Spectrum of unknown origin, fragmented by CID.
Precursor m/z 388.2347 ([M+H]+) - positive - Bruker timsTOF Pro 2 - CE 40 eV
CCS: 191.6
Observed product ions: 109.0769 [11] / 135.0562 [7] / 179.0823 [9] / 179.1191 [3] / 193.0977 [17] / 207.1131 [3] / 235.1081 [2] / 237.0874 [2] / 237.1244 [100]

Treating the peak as [M+H]+ leaves a neutral of 388.2347 - 1.0073 = 387.2274 Da.
10 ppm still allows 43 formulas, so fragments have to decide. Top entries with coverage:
C20H29N5O3 +1.0 ppm, 100%
C15H30ClN9O +3.2 ppm, 99%
C14H30N9O2P +3.7 ppm, 99%
Top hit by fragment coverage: C20H29N5O3 [+1.0 ppm, RDBE 9]
Which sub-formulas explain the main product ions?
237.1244 C12H17N2O3+, loss of C8H13N3
193.0977 C10H13N2O2+, loss of C10H17N3O
179.1191 C10H15N2O+, loss of C10H15N3O2
179.0823 C9H11N2O2+, loss of C11H19N3O
135.0562 C7H7N2O+, loss of C13H23N3O2
109.0769 C6H9N2+, loss of C14H21N3O3
Possible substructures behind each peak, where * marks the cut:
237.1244 *C(=O)c1nn(CCOC)c2c1CC(C)OC2C
179.1191 *CCn1nc(*)c2c1C(C)OC(C)C2
179.0823 *C(=O)c1nn(*)c2c1CC(C)OC2C
Formula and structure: C20H29N5O3; COCCn1nc(C(=O)N2CCCc3c(cnn3C)C2)c2c1C(C)OC(C)C2
